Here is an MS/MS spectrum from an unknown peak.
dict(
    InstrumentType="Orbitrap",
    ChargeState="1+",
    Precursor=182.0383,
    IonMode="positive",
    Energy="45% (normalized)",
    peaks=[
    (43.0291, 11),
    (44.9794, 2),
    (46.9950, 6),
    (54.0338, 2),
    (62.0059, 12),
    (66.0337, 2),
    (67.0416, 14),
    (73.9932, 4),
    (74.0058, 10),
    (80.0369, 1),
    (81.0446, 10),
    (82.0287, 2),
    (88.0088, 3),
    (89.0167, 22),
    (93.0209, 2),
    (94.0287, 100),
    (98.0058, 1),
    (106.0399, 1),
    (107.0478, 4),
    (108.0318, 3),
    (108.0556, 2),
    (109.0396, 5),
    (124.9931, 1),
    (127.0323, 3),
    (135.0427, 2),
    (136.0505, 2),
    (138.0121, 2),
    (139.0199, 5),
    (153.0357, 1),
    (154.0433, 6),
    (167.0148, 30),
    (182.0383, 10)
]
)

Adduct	[M+H]+
Neutral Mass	181.0310
Precursor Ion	C7H8N3OS+
Neutral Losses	CH3 (a methyl radical) to 167.0148, CO (carbon monoxide) to 154.0433
Formula	C7H7N3OS
Groups	thioether; furan
Smiles	CSc1n[nH]c(-c2ccco2)n1
